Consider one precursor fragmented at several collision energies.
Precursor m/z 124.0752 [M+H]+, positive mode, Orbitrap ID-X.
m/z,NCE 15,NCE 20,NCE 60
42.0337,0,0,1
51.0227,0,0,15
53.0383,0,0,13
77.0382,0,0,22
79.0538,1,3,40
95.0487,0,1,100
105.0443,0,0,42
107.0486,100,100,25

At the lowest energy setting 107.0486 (C7H7O+) is the base peak; at the highest, 95.0487 (C6H7O+) is.
{"fragments": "107.0486 C7H7O+; 95.0487 C6H7O+; 79.0538 C6H7+; 77.0382 C6H5+", "formula": "C7H9NO", "name": "2-(Aminomethyl)phenol", "smiles": "NCc1ccccc1O", "reported_from": "Reseda odorata, Fagopyrum esculentum"}
